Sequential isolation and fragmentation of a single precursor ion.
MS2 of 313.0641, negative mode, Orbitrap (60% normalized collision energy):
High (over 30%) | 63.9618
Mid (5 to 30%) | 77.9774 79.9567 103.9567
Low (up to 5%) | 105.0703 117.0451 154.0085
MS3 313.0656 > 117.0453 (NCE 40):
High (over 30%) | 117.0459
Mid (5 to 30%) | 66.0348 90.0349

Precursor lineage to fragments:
C16H13N2O3S- -(C9H8O3S)-> C7H5N2-
Give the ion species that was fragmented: [M-H]-
Formula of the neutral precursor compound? C16H14N2O3S
Candidate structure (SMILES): N#Cc1ccc(NC(=O)CS(=O)(=O)Cc2ccccc2)cc1
